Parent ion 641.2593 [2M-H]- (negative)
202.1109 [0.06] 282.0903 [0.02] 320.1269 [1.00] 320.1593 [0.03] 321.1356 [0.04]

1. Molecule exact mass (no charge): 321.1338
2. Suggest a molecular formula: C16H15N7O
3. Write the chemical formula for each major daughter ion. 320.1269 C16H14N7O-; 202.1109 C10H12N5-
4. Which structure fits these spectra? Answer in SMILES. N#Cc1cc(C(=O)N2CCC(Nc3ccc4nccn4n3)C2)c[nH]1
5. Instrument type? Bruker timsTOF Pro 2
6. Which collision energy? stepped 20/40/60 eV
7. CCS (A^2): 244.4
